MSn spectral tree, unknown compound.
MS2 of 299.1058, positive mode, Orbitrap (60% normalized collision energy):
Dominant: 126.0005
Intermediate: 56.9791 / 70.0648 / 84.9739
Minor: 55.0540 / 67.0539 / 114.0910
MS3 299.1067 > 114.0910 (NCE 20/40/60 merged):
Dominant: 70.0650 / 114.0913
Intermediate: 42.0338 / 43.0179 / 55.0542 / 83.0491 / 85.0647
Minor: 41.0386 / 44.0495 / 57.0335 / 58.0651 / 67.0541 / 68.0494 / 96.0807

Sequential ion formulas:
C13H19N2O4S+ -(C7H7NO3S)-> C6H12NO+
State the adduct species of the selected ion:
[M+H]+
Best-fit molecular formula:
C13H18N2O4S
Identify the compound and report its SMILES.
Cc1nscc1C(=O)N(CCC(=O)O)CC1CCCO1
